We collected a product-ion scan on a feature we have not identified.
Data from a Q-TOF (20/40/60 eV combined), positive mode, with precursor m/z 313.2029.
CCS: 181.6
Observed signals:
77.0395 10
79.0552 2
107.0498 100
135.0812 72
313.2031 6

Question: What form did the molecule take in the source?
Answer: [M+H]+
Question: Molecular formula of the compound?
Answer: C18H24N4O
Question: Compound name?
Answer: 3-{4-[(4-ethoxyphenyl)methyl]piperazin-1-yl}-6-methylpyridazine
Question: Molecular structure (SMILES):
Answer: CCOc1ccc(CN2CCN(c3ccc(C)nn3)CC2)cc1
